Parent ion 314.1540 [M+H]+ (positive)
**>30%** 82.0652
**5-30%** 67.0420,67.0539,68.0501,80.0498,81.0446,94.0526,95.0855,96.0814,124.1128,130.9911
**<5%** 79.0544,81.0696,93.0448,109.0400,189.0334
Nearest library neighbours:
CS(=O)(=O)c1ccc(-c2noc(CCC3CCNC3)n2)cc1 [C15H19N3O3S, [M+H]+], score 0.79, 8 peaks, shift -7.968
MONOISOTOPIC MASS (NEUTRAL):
313.1460
State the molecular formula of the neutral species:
C14H23N3O3S
Interpreted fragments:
130.9911 C3H3N2O2S+; 124.1128 C8H14N+; 96.0814 C6H10N+; 95.0855 C7H11+; 82.0652 C5H8N+; 80.0498 C5H6N+; 67.0539 C5H7+; 67.0420 C4H5N+
Number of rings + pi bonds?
5
In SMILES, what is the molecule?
O(C)CCn1cc(S(=O)(=O)N2CCC3(CCC3)CC2)cn1
MS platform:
Bruker timsTOF Pro 2
CE:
60 eV
Collision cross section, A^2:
171.2
